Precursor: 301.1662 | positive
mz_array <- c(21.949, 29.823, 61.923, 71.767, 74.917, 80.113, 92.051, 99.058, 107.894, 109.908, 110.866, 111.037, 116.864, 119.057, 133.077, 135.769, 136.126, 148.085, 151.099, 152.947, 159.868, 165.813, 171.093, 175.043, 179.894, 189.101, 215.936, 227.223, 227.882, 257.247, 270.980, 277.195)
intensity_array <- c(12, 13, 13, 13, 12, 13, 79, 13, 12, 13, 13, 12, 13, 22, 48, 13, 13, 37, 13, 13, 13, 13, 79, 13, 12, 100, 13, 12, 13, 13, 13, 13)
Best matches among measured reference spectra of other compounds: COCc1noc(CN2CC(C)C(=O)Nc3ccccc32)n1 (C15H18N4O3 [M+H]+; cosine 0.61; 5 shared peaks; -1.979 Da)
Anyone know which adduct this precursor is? [M+H]+
Formula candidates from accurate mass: C16H20N4O2 (+1.0 ppm), C15H25ClN2O2 (-5.1 ppm), C11H26FN2O4P (-8.3 ppm); 27 CHNOPSFCl formulas within 10 ppm
Predicted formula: C16H20N4O2
Precursor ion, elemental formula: C16H21N4O2+
Inferred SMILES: CC1CN(Cc2noc(C(C)C)n2)c2ccccc2NC1=O
State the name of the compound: 3-methyl-5-{[5-(propan-2-yl)-1,2,4-oxadiazol-3-yl]methyl}-2,3,4,5-tetrahydro-1H-1,5-benzodiazepin-2-one
Instrument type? Bruker timsTOF Pro 2
Energy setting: 20/40/60 eV combined
CCS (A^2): 243.0
